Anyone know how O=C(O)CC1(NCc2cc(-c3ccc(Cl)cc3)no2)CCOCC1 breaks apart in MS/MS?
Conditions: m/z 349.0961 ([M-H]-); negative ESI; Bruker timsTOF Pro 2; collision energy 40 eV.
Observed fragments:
peak | Mass | intensity | ion
1 | 95.0255 | 22 | C4H3N2O-
2 | 111.0010 | 19 | C6H4Cl-
3 | 111.0448 | 38 | C6H7O2-
4 | 122.0612 | 21 | C7H8NO-
5 | 143.0377 | 100 | 
6 | 152.0714 | 21 | C8H10NO2-
7 | 158.0824 | 59 | C7H12NO3-
8 | 164.0719 | 12 | C9H10NO2-
9 | 165.0120 | 9 | 
10 | 170.0486 | 73 | C10H6N2O-
11 | 170.0826 | 65 | C8H12NO3-
12 | 171.0573 | 9 | 
13 | 175.0878 | 9 | C10H11N2O-
14 | 178.0063 | 8 | C9H5ClNO-
15 | 191.0141 | 70 | 
16 | 192.0215 | 16 | C10H7ClNO-
17 | 194.0811 | 17 | C10H12NO3-
18 | 207.0327 | 32 | C10H8ClN2O-
19 | 218.0383 | 41 | C12H9ClNO-
20 | 313.0738 | 19 | C17H14ClN2O2-
Ion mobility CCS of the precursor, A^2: 186.2
